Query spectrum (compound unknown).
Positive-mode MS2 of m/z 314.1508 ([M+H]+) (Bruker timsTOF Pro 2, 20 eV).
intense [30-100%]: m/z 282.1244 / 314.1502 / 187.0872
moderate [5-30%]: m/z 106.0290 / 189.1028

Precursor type [M+H]+; M(neutral) = 314.1508 - 1.0073 = 313.1435 Da.
Considering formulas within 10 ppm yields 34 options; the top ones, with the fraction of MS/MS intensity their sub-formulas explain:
C9H21ClFN7O2 +1.9 ppm, 91%
C8H21FN7O3P +2.5 ppm, 91%
C17H19N3O3 +2.8 ppm, 100%
Given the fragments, C17H19N3O3 is the most plausible formula (+2.8 ppm; RDBE 10).
Formulas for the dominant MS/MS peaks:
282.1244 C16H16N3O2+, loss of methanol (CH4O)
189.1028 C11H13N2O+, loss of C6H7NO2
187.0872 C11H11N2O+, loss of C6H9NO2
106.0290 C6H4NO+, loss of C11H16N2O2
Fragments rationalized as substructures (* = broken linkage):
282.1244 *C(=O)c1cccn1C1CCN(C(=O)c2cccnc2)CC1
189.1028 *C1CCN(C(=O)c2cccnc2)CC1
187.0872 *C1CCN(C(=O)c2cccnc2)CC1
106.0290 *C(=O)c1cccnc1
It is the C17H19N3O3 compound drawn as COC(=O)c1cccn1C1CCN(C(=O)c2cccnc2)CC1.
